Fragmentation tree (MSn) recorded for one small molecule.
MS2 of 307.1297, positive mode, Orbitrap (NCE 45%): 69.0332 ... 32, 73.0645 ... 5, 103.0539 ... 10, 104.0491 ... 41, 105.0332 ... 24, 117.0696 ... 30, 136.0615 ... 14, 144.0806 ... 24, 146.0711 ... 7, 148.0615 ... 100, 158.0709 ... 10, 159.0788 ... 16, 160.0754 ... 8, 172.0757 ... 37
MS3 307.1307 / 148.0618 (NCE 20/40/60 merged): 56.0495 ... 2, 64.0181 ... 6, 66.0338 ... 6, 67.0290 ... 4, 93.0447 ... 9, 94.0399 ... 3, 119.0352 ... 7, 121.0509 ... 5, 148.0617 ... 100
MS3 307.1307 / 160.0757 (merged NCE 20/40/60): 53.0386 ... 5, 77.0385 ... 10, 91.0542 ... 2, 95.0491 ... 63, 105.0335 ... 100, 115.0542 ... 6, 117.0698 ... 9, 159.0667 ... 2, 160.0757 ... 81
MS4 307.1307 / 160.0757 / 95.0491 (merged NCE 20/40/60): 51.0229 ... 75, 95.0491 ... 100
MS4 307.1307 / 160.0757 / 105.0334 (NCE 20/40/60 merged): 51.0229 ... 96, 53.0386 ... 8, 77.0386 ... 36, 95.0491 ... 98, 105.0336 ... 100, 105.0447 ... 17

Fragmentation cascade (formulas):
C16H15N6O+, minus C10H9NO gives C6H6N5+
C16H15N6O+, minus C6H5N5 gives C10H10NO+, minus C3H5N gives C7H5O+
- Adduct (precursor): [M+H]+
- From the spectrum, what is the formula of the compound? C16H14N6O
- Structure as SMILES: c1ccc(-c2nc(CCNc3ncnc4[nH]ncc34)co2)cc1
